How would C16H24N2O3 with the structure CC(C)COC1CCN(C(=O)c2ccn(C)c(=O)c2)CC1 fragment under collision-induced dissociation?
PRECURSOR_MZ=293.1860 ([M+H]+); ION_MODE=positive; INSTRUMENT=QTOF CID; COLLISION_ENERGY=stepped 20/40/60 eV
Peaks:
No.	m/z	Abundance	Ion
1	78.0340	9	C5H4N+
2	80.0497	30	C5H6N+
3	108.0448	29	C6H6NO+
4	109.0524	20	C6H7NO+
5	110.0602	27	C6H8NO+
6	136.0397	89	C7H6NO2+
7	165.0664	10	C8H9N2O2+
8	177.0665	30	C9H9N2O2+
9	219.1135	49	C12H15N2O2+
10	293.1869	100	C16H25N2O3+
Collision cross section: 179.9
